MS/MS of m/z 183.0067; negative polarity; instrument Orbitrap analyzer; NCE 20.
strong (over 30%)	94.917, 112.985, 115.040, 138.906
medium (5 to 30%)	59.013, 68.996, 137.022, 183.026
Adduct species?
[M+Cl]-
Monoisotopic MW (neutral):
148.0372
What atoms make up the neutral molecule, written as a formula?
C5H8O5
Chemical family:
Organooxygen compounds / Carbohydrates and carbohydrate conjugates
Biosynthetic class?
Carbohydrates > Saccharides > Monosaccharides
Report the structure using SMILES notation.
O=C1OC(CO)C(O)C1O
Which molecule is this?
D-Ribono-1,4-lactone
Known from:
Austrocedrus chilensis
